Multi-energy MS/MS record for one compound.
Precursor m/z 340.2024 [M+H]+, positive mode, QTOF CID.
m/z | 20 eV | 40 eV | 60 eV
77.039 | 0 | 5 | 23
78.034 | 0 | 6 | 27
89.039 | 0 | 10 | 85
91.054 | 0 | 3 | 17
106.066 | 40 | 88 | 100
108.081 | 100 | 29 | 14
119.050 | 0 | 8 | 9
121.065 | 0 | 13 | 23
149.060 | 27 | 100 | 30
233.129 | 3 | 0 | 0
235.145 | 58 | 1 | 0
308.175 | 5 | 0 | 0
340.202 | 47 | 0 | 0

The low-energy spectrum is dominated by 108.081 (C7H10N+), the high-energy spectrum by 106.066 (C7H8N+).
Question: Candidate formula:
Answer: C20H25N3O2
Question: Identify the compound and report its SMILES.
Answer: COCc1cccc(C(=O)N2CCN(C(C)c3cccnc3)CC2)c1
